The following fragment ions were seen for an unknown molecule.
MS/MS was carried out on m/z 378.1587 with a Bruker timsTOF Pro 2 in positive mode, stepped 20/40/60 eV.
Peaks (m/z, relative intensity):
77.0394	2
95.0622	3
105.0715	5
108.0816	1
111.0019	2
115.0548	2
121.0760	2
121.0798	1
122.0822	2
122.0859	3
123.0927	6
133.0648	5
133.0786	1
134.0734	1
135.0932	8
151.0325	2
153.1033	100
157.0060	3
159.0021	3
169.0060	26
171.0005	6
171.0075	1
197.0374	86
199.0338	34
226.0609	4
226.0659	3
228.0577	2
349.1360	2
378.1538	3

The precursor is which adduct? [M+H]+. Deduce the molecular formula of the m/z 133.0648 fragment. C9H9O+. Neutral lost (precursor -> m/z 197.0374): C9H15N3O. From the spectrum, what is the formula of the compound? C19H24ClN3O3. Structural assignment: c1(Cl)cc(CNCC2CCOC2c2cnn(C)c2)cc2c1OCCCO2.
